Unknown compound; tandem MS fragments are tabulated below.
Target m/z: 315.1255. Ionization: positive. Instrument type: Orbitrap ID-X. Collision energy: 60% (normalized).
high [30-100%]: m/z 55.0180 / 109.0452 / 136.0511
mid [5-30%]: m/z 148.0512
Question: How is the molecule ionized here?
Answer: [M+H]+
Question: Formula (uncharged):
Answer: C16H15FN4O2
Question: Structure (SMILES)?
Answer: O=C(CCn1ccn2nccc2c1=O)NCc1ccc(F)cc1
